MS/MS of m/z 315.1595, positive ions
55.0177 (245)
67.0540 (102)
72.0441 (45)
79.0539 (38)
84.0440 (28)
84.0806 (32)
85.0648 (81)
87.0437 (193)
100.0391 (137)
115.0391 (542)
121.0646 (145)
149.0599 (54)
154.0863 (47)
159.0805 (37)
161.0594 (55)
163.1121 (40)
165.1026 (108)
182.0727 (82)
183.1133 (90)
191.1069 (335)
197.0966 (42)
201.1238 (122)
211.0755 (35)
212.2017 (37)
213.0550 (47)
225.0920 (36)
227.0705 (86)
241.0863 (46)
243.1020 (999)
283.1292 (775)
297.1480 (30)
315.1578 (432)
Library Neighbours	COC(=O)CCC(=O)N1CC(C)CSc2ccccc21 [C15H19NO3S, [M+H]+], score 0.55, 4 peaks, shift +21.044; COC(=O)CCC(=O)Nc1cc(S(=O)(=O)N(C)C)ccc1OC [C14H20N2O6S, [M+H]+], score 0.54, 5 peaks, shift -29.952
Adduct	[M+H-H2O]+
Formula	C19H24O5
Class	Benzene and substituted derivatives / Diphenylethers
Name	1-[2-hydroxy-4-(3-hydroxy-5-methylphenoxy)-6-methylphenyl]-3-methylbutane-2,3-diol
Smiles	Cc1cc(O)cc(Oc2cc(C)c(CC(O)C(C)(C)O)c(O)c2)c1
Instrument	Orbitrap ID-X
Collision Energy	NCE 15/20/60 merged
